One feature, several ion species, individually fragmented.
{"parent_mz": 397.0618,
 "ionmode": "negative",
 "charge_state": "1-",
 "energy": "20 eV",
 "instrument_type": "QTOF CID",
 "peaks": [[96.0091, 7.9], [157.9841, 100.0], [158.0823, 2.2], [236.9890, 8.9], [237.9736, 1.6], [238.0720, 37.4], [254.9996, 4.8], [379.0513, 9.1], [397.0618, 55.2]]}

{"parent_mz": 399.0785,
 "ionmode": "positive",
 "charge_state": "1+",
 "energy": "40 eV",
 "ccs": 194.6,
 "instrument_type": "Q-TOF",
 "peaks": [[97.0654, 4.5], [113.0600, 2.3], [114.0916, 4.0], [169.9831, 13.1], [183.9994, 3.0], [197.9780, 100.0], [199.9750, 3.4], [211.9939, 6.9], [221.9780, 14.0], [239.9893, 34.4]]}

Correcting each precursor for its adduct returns 398.0691 from 397.0618 as [M-H]-, 398.0712 from 399.0785 as [M+H]+.
Q: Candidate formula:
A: C17H19ClN2O5S
Q: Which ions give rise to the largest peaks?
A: from the [M-H]- precursor, 379.0513 C17H16ClN2O4S-, 238.0720 C11H12NO5-, 236.9890 C10H6ClN2OS-, 157.9841 C6H5ClNS-, 96.0091 C4H2NO2-
Q: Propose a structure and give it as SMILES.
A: O=C(CC1Sc2ccc(Cl)cc2NC1=O)NCC1(C(=O)O)CCOCC1
